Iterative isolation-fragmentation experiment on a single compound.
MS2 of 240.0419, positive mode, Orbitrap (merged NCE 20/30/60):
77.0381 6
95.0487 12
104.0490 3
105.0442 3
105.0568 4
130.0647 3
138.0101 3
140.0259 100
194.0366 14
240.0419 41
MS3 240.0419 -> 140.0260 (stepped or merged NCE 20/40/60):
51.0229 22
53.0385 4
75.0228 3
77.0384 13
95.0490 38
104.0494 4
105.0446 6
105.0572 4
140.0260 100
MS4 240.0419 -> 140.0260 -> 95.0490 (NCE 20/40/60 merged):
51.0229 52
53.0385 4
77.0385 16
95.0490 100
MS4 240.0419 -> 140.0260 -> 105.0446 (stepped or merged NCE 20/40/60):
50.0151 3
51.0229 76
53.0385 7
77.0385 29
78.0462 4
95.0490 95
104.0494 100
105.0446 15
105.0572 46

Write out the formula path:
C11H11ClNO3+ -(C4H4O3)-> C7H7ClN+
adduct	[M+H]+
formula	C11H10ClNO3
smiles	O=C(O)C1CC(=O)N(c2ccccc2Cl)C1
